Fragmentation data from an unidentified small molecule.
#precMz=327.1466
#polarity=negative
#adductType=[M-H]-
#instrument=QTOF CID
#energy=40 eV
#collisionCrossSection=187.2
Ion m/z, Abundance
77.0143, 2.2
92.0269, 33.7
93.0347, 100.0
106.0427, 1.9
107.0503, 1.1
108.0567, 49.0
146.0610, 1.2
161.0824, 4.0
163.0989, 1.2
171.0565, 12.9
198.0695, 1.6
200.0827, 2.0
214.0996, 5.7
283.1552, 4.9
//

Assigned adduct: [M-H]-. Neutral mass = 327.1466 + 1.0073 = 328.1539 Da.
Mass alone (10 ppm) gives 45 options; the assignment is C17H20N4O3, error +1.0 ppm, RDBE 10.
Main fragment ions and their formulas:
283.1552 C16H19N4O-, loss of carbon dioxide (CO2)
161.0824 C8H9N4-, loss of C9H10O3
108.0567 C5H6N3-, loss of C12H13NO3
93.0347 C6H5O-, loss of C11H14N4O2
92.0269 C4H2N3-, loss of C13H17NO3
Parts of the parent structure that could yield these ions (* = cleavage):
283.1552 *c1cccc(OCCN2CCN(c3ncccn3)CC2)c1
161.0824 *N1CCN(c2ncccn2)CC1
93.0347 *Oc1cccc(*)c1
92.0269 *N(*)c1ncccn1
Solution: 3-{2-[4-(pyrimidin-2-yl)piperazin-1-yl]ethoxy}benzoic acid (C17H20N4O3), SMILES O=C(O)c1cccc(OCCN2CCN(c3ncccn3)CC2)c1.
